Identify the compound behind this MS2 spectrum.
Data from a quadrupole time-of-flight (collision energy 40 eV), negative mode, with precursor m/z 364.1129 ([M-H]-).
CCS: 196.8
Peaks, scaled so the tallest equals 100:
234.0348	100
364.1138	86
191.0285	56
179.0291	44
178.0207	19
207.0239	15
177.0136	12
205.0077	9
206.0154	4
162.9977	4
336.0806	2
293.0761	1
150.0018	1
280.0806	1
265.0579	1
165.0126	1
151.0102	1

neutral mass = 365.1198
precursor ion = C20H18N3O2S-
fragments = 205.0077 C9H5N2O2S-, 191.0285 C9H7N2OS-, 179.0291 C8H7N2OS-, 178.0207 C8H6N2OS-, 177.0136 C8H5N2OS-
formula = C20H19N3O2S
rdbe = 13
groups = amide; benzene ring; thiophene; pyrimidine
smiles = Cc1nc2sc(C(=O)N3CC=C(c4ccccc4)CC3)c(C)c2c(=O)[nH]1
